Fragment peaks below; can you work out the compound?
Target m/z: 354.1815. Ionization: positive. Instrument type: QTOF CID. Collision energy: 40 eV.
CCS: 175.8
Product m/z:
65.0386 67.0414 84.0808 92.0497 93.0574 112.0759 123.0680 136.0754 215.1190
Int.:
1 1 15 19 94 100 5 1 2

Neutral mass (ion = [M+H]+): 354.1815 - 1.0073 = 353.1742 Da.
Elemental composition C20H23N3O3 (+0.8 ppm, RDBE 11), picked from 46 formulas within 10 ppm.
Top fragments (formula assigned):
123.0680 C7H9NO+, loss of C13H15N2O2
112.0759 C6H10NO+, loss of C14H14N2O2
93.0574 C6H7N+, loss of C14H17N2O3
92.0497 C6H6N+, loss of C14H18N2O3
84.0808 C5H10N+, loss of C15H14N2O3; tetrahydropyridinium (piperidine type)
Annotation: Cc1cc(OCc2cccnc2)ccc1NC(=O)C1CCCC(=O)N1C, C20H23N3O3
